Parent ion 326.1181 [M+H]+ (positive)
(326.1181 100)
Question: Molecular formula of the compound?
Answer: C15H15N7S
Question: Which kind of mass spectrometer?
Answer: Orbitrap ID-X
Question: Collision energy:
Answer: NCE 20
